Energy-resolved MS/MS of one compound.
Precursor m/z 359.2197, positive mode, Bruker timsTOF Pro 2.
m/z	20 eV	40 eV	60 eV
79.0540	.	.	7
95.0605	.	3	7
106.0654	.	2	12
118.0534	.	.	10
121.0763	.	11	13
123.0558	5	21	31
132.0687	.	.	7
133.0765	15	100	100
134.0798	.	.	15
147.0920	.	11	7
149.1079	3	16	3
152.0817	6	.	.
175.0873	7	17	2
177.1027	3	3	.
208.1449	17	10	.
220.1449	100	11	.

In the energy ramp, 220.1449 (C12H18N3O+) starts as the base peak and 133.0765 (C8H9N2+) ends as it.
adduct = [M+H]+
formula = C18H26N6O2
smiles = CCN1C(=O)CCC(CNC(=O)c2cc(C)n(C)n2)C1c1cnn(C)c1
